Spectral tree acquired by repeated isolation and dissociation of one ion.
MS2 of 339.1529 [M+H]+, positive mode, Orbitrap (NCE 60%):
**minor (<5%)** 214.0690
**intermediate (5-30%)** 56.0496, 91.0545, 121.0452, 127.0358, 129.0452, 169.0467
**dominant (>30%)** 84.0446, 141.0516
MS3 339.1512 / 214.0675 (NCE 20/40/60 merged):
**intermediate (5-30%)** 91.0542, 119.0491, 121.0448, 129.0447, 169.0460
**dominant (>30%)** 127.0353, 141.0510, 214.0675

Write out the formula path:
C17H21F2N2O3+, minus C7H11NO gives C10H10F2NO2+
1. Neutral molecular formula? C17H20F2N2O3
2. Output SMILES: CC(C)N1C(=O)CCC1C(=O)NC1(c2c(F)cccc2F)COC1
